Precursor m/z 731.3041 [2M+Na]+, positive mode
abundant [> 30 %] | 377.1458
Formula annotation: C20H22N2O4. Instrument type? Bruker timsTOF Pro 2. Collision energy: 20/40/60 eV combined. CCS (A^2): 262.9.
